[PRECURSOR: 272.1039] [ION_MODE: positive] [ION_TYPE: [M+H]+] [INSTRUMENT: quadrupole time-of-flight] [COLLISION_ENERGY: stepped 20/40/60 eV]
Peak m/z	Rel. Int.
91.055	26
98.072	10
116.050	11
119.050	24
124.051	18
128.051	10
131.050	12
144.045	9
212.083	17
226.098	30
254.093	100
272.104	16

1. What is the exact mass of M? 271.0957
2. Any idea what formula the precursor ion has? C14H14N3O3+
3. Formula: C14H13N3O3
4. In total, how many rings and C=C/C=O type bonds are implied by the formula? 10
5. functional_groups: lactone, amide, benzene ring, pyrazole
6. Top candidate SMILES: O=C1OC(C(=O)Nc2cc(C)n[nH]2)Cc2ccccc21
7. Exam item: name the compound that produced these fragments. N-(3-methyl-1H-pyrazol-5-yl)-1-oxo-3,4-dihydro-1H-2-benzopyran-3-carboxamide
